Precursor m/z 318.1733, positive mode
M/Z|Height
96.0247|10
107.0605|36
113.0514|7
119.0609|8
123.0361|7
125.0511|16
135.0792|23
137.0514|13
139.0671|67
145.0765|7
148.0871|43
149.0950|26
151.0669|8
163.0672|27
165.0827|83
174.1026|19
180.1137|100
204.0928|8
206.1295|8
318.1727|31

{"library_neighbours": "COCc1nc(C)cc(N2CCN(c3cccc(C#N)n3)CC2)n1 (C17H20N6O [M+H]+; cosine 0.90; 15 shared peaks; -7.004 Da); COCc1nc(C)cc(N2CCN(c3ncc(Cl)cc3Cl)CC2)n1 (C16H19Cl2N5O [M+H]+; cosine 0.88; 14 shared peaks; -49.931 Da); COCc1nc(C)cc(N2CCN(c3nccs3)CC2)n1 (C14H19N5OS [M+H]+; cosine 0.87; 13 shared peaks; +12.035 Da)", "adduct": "[M+H]+", "candidate_formulas": "C13H21F2N5O2 (-1.0 ppm), C16H20FN5O (+2.6 ppm), C17H29Cl2N (-5.3 ppm), C11H23N7O2S (+8.3 ppm); 22 CHNOPSFCl formulas within 10 ppm", "formula": "C16H20FN5O", "rdbe": "9", "smiles": "COCc1nc(C)cc(N2CCN(c3ncccc3F)CC2)n1", "instrument": "Bruker timsTOF Pro 2", "collision_energy": "40 eV", "ccs": "178.1"}
